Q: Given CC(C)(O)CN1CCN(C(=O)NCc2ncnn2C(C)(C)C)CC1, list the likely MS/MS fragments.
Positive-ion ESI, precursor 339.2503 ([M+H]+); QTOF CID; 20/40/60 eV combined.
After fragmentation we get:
82.040 (22%)[C3H4N3+] 85.076 (4%)[C4H9N2+] 86.097 (3%)[C5H12N+] 98.097 (4%)[C6H12N+]
112.112 (5%)[C7H14N+] 125.046 (33%)[C4H5N4O+] 141.139 (43%)[C8H17N2+] 159.150 (100%)[C8H19N2O+]
167.118 (3%)[C9H15N2O+] 181.109 (11%)[C8H13N4O+] 185.129 (3%)[C9H17N2O2+] 283.188 (9%)[C12H23N6O2+]
339.250 (7%)[C16H31N6O2+]
CCS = 188.7
